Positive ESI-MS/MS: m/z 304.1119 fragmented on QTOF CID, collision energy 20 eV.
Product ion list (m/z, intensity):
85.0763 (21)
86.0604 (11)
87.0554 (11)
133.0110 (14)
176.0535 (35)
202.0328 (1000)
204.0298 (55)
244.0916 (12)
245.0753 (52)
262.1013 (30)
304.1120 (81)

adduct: [M+H]+
formula: C15H17N3O2S
smiles: CC(=O)NCCNC(=O)c1sc(C)nc1-c1ccccc1
